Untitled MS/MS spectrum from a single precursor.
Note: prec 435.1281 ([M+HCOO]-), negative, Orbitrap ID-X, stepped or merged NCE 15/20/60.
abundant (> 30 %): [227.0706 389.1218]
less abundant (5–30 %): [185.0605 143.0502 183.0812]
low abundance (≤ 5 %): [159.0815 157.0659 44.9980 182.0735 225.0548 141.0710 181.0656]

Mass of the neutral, [M+HCOO]- basis: 435.1281 - 44.9982 = 390.1299 Da
Candidate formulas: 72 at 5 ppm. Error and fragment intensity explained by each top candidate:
C24H20ClFN2 0.0 ppm, 100%
C17H14N10O2 -0.6 ppm, 100%
C24H22O3S +2.4 ppm, 100%
C20H22O8 -4.0 ppm, 100%
Candidate C20H22O8 preferred (-4.0 ppm, RDBE 10); candidates such as C17H14N10O2 achieve the same coverage only with more heteroatom kinds.
With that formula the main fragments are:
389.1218 C20H21O8-, loss of formic acid from the adduct (CH2O2)
227.0706 C14H11O3-, loss of C7H12O7
183.0812 C13H11O-, loss of C8H12O9
143.0502 C10H7O-, loss of C11H16O9
Structure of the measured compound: Resveratrol 3-Glucoside, C20H22O8, C1(CO)OC(Oc2cc(O)cc(C=Cc3ccc(O)cc3)c2)C(O)C(O)C1O.
How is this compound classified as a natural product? Shikimates and Phenylpropanoids > Stilbenoids
From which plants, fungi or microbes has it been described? Vitis vinifera, Picea sitchensis, Picea obovata, Picea koraiensis and 44 more
